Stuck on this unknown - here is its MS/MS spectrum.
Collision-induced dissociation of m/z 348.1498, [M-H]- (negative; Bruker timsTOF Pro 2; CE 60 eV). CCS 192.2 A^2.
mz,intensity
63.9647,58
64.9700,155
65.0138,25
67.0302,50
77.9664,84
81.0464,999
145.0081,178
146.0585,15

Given [M-H]-, one obtains M = 348.1498 + 1.0073 = 349.1571 Da.
Formula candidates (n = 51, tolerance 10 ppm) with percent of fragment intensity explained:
C16H23N5O2S -0.5 ppm, 96%
C13H24FN5O3S -3.8 ppm, 96%
C14H28N3O3PS -5.2 ppm, 96%
C15H28ClN3O2S -5.7 ppm, 95%
Equal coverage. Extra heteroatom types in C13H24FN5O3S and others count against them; C16H23N5O2S stands (-0.5 ppm, RDBE 8).
Interpretation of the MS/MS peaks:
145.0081 C4H5N2O2S-, loss of C12H17N3
81.0464 C4H5N2-, loss of C12H17N3O2S
77.9664 NO2S-, loss of C16H22N4
67.0302 C3H3N2-, loss of C13H19N3O2S
64.9700 HO2S-, loss of C16H21N5
For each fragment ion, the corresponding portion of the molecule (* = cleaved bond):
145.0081 *S(=O)(=O)c1cnn(C)c1
81.0464 *c1cnn(C)c1
77.9664 *NS(*)(=O)=O
67.0302 *c1cnn(*)c1
These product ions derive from Cn1cc(S(=O)(=O)NCCN2CCN(c3ccccc3)CC2)cn1, molecular formula C16H23N5O2S.
